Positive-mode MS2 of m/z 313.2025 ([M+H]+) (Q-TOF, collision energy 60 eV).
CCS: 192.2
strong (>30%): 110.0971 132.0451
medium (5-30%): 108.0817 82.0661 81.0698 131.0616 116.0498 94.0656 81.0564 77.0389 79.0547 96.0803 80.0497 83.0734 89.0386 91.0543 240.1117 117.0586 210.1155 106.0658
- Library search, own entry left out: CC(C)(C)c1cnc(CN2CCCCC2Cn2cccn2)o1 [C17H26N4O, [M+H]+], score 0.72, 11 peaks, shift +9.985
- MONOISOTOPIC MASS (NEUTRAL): 312.1950
- Formulas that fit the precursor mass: C18H24N4O (+0.7 ppm), C8H25FN10S (-5.2 ppm), C18H29FOS (+9.3 ppm); 21 CHNOPSFCl formulas within 10 ppm
- Top-ranked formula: C18H24N4O
- Which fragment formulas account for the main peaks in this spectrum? 110.0971 C7H12N+; 108.0817 C7H10N+; 82.0661 C5H8N+
- Note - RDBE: 9
- Propose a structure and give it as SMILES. CN(C)Cc1ccc(-c2noc(C34CCCN(CC3)C4)n2)cc1
